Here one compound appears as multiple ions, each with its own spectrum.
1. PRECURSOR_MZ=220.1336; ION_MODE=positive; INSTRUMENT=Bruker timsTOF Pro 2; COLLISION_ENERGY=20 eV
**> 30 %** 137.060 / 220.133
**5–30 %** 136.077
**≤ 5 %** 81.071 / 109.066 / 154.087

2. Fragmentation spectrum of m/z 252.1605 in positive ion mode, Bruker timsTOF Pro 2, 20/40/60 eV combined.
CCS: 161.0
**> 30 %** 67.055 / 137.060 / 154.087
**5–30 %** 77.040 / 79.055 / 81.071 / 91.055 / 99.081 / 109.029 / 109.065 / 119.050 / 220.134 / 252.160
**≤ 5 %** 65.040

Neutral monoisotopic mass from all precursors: 251.1525 from 220.1336 as [M+H-CH3OH]+, 251.1532 from 252.1605 as [M+H]+.
Q: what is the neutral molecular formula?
C14H21NO3
Interpreted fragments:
from the [M+H]+ precursor, 220.134 C13H18NO2+, 154.087 C8H12NO2+, 137.060 C8H9O2+, 99.081 C6H11O+, 67.055 C5H7+
Molecular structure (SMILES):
COCC(NC(=O)c1occc1C(C)C)C1CC1
Name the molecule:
N-(1-cyclopropyl-2-methoxyethyl)-3-(propan-2-yl)furan-2-carboxamide
